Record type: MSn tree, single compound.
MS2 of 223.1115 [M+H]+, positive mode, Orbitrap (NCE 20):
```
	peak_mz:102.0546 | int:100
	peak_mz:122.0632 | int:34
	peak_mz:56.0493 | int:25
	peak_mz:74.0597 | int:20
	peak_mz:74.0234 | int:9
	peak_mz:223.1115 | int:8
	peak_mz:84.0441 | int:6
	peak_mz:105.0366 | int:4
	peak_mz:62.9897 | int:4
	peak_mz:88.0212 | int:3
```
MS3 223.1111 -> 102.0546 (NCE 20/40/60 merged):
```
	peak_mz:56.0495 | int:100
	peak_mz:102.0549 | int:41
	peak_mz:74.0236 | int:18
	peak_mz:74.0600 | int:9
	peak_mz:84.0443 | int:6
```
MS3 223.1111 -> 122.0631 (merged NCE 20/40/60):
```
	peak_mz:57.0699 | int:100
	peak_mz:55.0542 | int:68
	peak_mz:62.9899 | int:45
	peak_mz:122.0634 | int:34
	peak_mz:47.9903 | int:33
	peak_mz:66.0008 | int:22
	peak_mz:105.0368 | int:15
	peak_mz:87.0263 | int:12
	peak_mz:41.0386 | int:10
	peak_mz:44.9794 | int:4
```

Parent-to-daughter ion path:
C8H19N2O3S+ -(C4H11NOS)-> C4H8NO2+
C8H19N2O3S+ -(C4H7NO2)-> C4H12NOS+
Which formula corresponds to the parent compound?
C8H18N2O3S
Compound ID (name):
l-buthionine sulfoximine
Propose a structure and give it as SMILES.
CCCCS(=N)(=O)CCC(N)C(=O)O
